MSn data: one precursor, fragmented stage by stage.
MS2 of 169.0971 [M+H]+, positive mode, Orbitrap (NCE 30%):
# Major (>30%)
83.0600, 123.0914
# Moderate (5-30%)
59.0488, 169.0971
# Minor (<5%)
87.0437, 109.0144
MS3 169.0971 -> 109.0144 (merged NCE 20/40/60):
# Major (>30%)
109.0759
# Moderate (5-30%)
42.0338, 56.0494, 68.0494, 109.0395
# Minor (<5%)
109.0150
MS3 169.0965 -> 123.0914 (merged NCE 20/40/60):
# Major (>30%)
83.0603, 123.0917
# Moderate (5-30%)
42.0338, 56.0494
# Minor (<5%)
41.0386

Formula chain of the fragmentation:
C8H13N2O2+ -(CH2O2)-> C7H11N2+
Formula	C8H12N2O2
Smiles	Cc1ccn(C(C)(C)C(=O)O)n1
Name	2-methyl-2-(3-methyl-1H-pyrazol-1-yl)propanoic acid
